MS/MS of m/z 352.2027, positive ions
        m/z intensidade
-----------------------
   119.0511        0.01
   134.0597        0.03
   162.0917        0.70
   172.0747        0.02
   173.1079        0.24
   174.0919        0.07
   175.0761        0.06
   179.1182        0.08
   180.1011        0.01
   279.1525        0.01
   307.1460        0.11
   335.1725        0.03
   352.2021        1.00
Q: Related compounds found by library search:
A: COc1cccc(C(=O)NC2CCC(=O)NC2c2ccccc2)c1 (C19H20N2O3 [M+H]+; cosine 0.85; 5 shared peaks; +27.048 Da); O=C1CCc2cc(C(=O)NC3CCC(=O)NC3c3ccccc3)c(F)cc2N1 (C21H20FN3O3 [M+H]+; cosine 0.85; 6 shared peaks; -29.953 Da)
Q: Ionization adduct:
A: [M+H]+
Q: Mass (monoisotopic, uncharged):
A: 351.1947
Q: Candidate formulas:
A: C21H25N3O2 (+2.1 ppm), C15H27F2N3O4 (-4.4 ppm), C16H31FNO4P (-5.8 ppm), C14H22FN9O (+6.5 ppm), C14H30FN5S2 (+7.9 ppm); 32 CHNOPSFCl formulas within 10 ppm
Q: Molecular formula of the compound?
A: C21H25N3O2
Q: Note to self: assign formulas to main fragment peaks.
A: 307.1460 C19H19N2O2+; 179.1182 C10H15N2O+; 174.0919 C11H12NO+; 173.1079 C11H13N2+; 162.0917 C10H12NO+; 134.0597 C8H8NO+
Q: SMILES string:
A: CN(C)Cc1ccc(C(=O)NC2CCC(=O)NC2c2ccccc2)cc1
Q: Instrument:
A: Bruker timsTOF Pro 2
Q: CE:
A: 20 eV
Q: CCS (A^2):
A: 188.2
